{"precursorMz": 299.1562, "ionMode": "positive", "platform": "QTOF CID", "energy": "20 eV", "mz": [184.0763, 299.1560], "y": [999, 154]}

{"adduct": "[M+H]+", "candidate_formulas": "C18H19FN2O (+2.6 ppm), C21H18N2 (+6.5 ppm), C11H16F2N8 (+7.8 ppm), C12H24ClFN2O3 (+10.0 ppm); 27 CHNOPSFCl formulas within 10 ppm", "formula": "C18H19FN2O", "rdbe": "10", "groups": "amide; benzene ring; pyridine; piperidine; pyrrolidine", "smiles": "O=C(CCc1ccc2ccccc2n1)N1CC2C(CF)C2C1"}
